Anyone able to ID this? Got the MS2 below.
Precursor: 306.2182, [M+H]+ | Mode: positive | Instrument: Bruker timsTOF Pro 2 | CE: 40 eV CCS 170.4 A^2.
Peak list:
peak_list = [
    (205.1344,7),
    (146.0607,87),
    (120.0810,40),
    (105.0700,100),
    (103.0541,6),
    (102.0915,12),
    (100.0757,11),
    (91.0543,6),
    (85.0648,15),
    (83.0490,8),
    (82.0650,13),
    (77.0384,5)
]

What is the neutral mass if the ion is [M+H]+? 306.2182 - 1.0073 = 305.2109 Da.
Even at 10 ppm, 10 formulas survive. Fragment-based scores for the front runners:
C10H27N9S -0.3 ppm, 49%
C17H27N3O2 +2.0 ppm, 100%
C15H32NO3P -3.5 ppm, 21%
C12H28ClN7 +4.8 ppm, 49%
Fragment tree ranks C17H27N3O2 first (+2.0 ppm, RDBE 6).
Reading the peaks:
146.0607 C9H8NO+, loss of C8H20N2O
120.0810 C8H10N+, loss of C9H18N2O2
105.0700 C8H9+, loss of C9H19N3O2
102.0915 C5H12NO+, loss of C12H16N2O
100.0757 C5H10NO+, loss of C12H18N2O
85.0648 C5H9O+, loss of C12H19N3O
82.0650 C5H8N+, loss of C12H20N2O2
The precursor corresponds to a C17H27N3O2 species with structure CCN(C)Cc1cccc(CNC(=O)NCC2CCCO2)c1.
Note: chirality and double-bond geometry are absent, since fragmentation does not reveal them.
